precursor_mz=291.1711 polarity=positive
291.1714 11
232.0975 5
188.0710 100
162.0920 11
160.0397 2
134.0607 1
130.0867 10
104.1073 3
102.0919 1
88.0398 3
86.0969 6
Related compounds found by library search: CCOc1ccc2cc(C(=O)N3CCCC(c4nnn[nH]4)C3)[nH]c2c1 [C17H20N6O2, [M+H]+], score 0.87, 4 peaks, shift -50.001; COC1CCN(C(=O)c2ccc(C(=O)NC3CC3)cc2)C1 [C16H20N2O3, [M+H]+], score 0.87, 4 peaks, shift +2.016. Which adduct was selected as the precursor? [M+H]+. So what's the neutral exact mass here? 290.1630. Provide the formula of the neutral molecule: C16H22N2O3. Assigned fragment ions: 188.0710 C11H10NO2+; 162.0920 C10H12NO+; 130.0867 C6H12NO2+. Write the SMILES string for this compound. O(CC)c1ccc2cc(C(=O)N(CCC)CCO)[nH]c2c1. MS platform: Bruker timsTOF Pro 2. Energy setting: 20 eV. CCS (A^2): 172.8.
